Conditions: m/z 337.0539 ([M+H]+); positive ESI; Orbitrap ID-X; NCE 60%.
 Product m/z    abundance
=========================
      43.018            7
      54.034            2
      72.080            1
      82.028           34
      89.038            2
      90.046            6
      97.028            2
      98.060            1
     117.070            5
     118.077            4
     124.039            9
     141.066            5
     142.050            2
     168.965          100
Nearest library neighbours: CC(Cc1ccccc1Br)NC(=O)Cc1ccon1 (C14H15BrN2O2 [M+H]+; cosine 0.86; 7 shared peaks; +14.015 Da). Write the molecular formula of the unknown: C15H17BrN2O2. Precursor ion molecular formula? C15H18BrN2O2+. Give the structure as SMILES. o1nc(C)c(C(=O)NC(C)(C)c2ccccc2Br)c1C.
